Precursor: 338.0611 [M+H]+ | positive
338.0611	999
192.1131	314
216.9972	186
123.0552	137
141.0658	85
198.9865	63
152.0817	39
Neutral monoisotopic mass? 337.0538
Suggest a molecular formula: C13H16BrN5O
Q: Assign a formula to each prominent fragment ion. 198.9865 C7H8BrN2+; 192.1131 C10H14N3O+; 152.0817 C7H10N3O+; 123.0552 C6H7N2O+
Identify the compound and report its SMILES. Cc1cc(C(=O)N2CC(Cn3cc(Br)cn3)C2)nn1C
Instrument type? Orbitrap ID-X
CE: NCE 20
